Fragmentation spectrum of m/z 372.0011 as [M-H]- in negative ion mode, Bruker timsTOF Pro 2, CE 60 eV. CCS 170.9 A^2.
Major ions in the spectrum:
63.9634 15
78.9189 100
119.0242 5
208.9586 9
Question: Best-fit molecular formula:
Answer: C13H16BrN3O3S
Question: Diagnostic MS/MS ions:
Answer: 78.9189 = bromide
Question: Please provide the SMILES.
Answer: COC(CS(=O)(=O)Nc1ncc2[nH]ccc2c1Br)C1CC1
